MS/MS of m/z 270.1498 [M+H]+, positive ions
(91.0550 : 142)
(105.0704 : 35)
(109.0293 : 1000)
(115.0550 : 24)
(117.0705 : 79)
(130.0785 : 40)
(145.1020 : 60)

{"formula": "C17H19NO2", "fragments": "117.0705 C9H9+, 109.0293 C6H5O2+, 91.0550 C7H7+", "smiles": "Cc1occc1C(=O)N1CCC(c2ccccc2)CC1", "name": "1-(2-methylfuran-3-carbonyl)-4-phenylpiperidine", "instrument": "Bruker timsTOF Pro 2", "collision_energy": "40 eV", "ccs": "165.6"}
